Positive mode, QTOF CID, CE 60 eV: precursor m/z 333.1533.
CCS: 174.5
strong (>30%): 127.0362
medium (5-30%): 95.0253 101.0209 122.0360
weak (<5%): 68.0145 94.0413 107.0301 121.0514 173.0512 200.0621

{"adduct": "[M+H]+", "formula": "C17H18F2N4O", "groups": "amide, benzene ring, pyrimidine, aryl fluoride", "name": "4-amino-N-cyclopentyl-N-[(2,6-difluorophenyl)methyl]pyrimidine-5-carboxamide", "smiles": "Nc1ncncc1C(=O)N(Cc1c(F)cccc1F)C1CCCC1"}
